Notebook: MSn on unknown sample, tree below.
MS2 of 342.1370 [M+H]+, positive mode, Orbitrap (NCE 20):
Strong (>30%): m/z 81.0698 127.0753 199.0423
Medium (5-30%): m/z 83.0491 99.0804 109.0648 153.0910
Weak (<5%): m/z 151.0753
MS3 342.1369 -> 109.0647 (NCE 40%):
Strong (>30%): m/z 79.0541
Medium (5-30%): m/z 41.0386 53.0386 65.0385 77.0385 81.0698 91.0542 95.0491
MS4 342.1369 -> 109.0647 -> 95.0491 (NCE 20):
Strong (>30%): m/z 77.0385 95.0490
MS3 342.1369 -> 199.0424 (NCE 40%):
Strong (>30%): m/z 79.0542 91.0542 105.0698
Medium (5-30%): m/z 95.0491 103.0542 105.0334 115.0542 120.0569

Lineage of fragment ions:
C16H24NO5S+ -(C9H15NO4S)-> C7H9O+ -(CH2)-> C6H7O+
C16H24NO5S+ -(C7H13NO2)-> C9H11O3S+
{"formula": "C16H23NO5S", "smiles": "COc1ccc(S(=O)(=O)NC(=O)C2CCCOCC2)c(C)c1C"}
